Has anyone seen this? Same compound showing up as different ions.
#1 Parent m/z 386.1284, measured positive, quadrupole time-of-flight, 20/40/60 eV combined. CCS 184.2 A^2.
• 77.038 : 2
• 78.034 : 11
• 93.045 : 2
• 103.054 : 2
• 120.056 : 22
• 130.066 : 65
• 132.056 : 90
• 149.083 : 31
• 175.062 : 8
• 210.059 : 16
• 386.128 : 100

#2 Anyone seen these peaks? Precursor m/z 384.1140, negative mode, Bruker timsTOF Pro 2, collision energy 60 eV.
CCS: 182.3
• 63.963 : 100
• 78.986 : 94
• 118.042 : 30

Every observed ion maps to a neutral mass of 385.1211 from 386.1284 as [M+H]+, 385.1213 from 384.1140 as [M-H]-.
Q: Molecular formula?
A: C18H19N5O3S
Q: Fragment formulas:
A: from the [M-H]- precursor, 118.042 C6H4N3-, 78.986 CH3O2S-, 63.963 O2S-
Q: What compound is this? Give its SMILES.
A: CS(=O)(=O)N1Cc2ccccc2CC1C(=O)NCc1nnc2ccccn12
